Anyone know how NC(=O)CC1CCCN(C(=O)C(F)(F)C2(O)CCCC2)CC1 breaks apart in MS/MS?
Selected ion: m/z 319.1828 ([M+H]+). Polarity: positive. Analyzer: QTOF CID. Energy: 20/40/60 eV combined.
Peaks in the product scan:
mz <- c(77.0390, 96.0813, 97.0452, 125.0400, 140.1073, 261.1601, 264.1397, 281.1663, 282.1551, 284.1460, 302.1580, 319.1833)
intensity <- c(329, 250, 229, 1000, 445, 275, 203, 605, 364, 124, 189, 537)
label <- c("C6H5+", "C6H10N+", "C6H6F+", "C7H6FO+", "C8H14NO+", "C15H21N2O2+", "C15H19FNO2+", "C15H22FN2O2+", "C15H20F2N2O+", "C15H20F2NO2+", "C15H22F2NO3+", "C15H25F2N2O3+")
